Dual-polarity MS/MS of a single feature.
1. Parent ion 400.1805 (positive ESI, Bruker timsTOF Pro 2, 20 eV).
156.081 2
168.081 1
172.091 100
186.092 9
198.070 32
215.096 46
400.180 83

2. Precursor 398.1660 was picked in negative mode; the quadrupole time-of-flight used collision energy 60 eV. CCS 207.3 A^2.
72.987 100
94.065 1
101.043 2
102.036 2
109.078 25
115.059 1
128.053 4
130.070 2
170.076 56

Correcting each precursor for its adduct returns 399.1732 from 400.1805 as [M+H]+; 399.1733 from 398.1660 as [M-H]-.
Identify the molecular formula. C20H25N5O2S. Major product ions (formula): from the [M+H]+ precursor, 215.096 C8H15N4OS+, 198.070 C8H12N3OS+, 186.092 C12H12NO+, 172.091 C7H14N3S+. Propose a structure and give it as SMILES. CC(C)CCc1nnc(NC(=O)NC2(c3ccc(C#N)cc3)CCOCC2)s1.
